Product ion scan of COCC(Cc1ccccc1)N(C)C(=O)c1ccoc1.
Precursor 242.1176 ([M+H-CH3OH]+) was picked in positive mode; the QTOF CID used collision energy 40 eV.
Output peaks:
**HIGH, over 30%** 95.013, 115.054, 117.070
**MID, 5 to 30%** 91.054, 94.065, 108.044, 134.060
